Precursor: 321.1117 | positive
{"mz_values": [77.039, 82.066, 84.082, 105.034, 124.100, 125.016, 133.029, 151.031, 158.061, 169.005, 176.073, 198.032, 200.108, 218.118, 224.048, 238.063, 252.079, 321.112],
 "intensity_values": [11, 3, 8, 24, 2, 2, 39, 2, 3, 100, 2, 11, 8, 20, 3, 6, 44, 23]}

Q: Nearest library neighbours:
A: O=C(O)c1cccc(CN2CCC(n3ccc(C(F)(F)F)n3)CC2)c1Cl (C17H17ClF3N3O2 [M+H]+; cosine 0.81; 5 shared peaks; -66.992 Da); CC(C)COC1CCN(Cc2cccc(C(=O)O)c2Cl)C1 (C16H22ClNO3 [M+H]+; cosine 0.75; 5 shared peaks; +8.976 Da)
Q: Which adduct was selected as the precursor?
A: [M+H]+
Q: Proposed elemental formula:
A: C15H17ClN4O2
Q: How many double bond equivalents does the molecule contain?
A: 9
Q: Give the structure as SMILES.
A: O=C(O)c1cccc(CN2CCCC(n3ccnn3)C2)c1Cl
Q: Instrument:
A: Bruker timsTOF Pro 2
Q: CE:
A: stepped 20/40/60 eV
Q: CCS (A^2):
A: 173.2
